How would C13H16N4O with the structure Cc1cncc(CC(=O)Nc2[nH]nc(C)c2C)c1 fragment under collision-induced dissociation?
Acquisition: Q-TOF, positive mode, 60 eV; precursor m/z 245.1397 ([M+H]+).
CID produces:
mz,intensity,formula
77.040,100,C6H5+
78.035,10,C5H4N+
79.055,41,
80.051,7,C5H6N+
91.043,25,C6H5N+
95.061,11,C5H7N2+
97.065,12,
106.066,60,C7H8N+
112.088,17,C5H10N3+
134.061,74,C8H8NO+
